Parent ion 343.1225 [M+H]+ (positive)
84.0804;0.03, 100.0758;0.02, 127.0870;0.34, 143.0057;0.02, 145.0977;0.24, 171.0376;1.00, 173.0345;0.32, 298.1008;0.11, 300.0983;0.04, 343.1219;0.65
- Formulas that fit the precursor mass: C16H20ClFN2O3 (+1.7 ppm), C10H18F3N6O2P (-8.4 ppm), C14H22N4O2S2 (-9.3 ppm); 74 CHNOPSFCl formulas within 10 ppm
- Write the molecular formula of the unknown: C16H20ClFN2O3
- Fragment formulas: 298.1008 C15H18ClFNO2+, 171.0376 C9H9ClF+, 145.0977 C6H13N2O2+, 127.0870 C6H11N2O+, 84.0804 C5H10N+
- Predicted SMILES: C1(O)(C(N)=O)CCCN(C(=O)C(C)(C)c2ccc(Cl)cc2F)C1
- MS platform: Bruker timsTOF Pro 2
- Which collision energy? 20 eV
- CCS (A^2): 173.9
